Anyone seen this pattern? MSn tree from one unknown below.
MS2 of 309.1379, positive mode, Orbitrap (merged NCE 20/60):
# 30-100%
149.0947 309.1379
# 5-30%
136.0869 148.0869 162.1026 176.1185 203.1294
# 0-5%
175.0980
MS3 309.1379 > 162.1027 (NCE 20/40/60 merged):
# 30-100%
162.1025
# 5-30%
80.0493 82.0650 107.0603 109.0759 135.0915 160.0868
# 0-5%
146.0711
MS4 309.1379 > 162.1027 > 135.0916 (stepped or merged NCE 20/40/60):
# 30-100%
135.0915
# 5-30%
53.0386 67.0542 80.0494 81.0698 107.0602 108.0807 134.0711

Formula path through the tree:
C14H21N4O2S+ -(C5H9NO2S)-> C9H12N3+ -(CHN)-> C8H11N2+
1. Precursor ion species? [M+H]+
2. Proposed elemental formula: C14H20N4O2S
3. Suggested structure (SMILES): C1CC1S(=O)(=O)N1CCN(c2ncnc3c2CCC3)CC1
